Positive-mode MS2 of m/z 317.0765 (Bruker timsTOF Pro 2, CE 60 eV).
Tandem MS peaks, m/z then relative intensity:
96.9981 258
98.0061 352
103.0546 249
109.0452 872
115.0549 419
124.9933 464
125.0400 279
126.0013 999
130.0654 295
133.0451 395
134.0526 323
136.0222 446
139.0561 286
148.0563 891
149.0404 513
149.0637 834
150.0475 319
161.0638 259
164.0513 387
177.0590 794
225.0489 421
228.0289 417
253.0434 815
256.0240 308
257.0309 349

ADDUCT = [M+H]+
FORMULA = C16H13FN2O2S
SMILES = COc1cccc(C=C(C)c2nc3sccc3c(=O)[nH]2)c1F
